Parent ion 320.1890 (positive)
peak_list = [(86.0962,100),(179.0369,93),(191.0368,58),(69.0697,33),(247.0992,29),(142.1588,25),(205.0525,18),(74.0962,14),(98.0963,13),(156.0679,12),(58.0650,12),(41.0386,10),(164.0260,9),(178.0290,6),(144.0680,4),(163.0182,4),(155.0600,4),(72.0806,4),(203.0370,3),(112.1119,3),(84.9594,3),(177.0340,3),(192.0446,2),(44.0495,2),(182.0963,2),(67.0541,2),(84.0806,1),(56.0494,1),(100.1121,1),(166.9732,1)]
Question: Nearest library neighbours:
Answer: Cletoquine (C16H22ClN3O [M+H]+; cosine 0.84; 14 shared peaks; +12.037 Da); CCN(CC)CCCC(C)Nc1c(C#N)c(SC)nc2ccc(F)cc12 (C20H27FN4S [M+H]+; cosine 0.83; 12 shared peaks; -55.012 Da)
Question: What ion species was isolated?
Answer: [M+H]+
Question: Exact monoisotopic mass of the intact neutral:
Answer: 319.1815
Question: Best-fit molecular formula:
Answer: C18H26ClN3
Question: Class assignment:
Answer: Organoheterocyclic compounds > Quinolines and derivatives > Aminoquinolines and derivatives
Question: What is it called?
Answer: Chloroquine
Question: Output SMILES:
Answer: CCN(CC)CCCC(C)Nc1ccnc2cc(Cl)ccc12
Question: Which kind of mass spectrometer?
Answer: Orbitrap ID-X
Question: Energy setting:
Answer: 60% (normalized)
